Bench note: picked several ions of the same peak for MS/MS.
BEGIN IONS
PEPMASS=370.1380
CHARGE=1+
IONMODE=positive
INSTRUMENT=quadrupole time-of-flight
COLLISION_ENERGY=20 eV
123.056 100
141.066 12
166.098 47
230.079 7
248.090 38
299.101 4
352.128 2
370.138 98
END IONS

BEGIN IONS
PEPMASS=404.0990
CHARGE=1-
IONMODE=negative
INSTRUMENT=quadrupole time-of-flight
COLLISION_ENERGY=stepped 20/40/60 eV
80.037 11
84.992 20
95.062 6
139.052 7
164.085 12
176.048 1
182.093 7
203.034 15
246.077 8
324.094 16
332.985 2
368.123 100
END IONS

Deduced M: 369.1307 from 370.1380 as [M+H]+, 369.1296 from 404.0990 as [M+Cl]-.
{"formula": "C17H18F3N3O3", "fragments": "from the [M+Cl]- precursor, 368.123 C17H17F3N3O3-, 246.077 C11H11F3NO2-, 203.034 C9H6F3O2-, 182.093 C8H12N3O2-, 84.992 CF3O-", "smiles": "CCc1nc[nH]c1C(=O)N1CCOC(c2cccc(OC(F)(F)F)c2)C1"}
